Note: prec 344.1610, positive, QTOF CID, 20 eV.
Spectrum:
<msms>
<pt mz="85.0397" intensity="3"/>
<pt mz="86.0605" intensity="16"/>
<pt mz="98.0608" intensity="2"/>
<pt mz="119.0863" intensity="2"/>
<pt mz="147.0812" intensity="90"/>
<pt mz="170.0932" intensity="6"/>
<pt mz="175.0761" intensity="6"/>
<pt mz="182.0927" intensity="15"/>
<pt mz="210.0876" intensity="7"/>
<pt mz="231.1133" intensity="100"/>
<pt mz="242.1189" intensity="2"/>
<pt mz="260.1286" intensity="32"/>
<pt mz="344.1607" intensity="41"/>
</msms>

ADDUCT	[M+H]+
NEUTRAL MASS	343.1532
PRECURSOR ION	C18H22N3O4+
FRAGMENTS	260.1286 C15H18NO3+, 210.0876 C9H12N3O3+, 182.0927 C8H12N3O2+, 147.0812 C10H11O+, 86.0605 C4H8NO+
FORMULA	C18H21N3O4
RDBE	10
GROUPS	amide; benzene ring; morpholine
SMILES	Cc1nnc(C2COCCN2C(=O)COc2ccc3c(c2)CCC3)o1
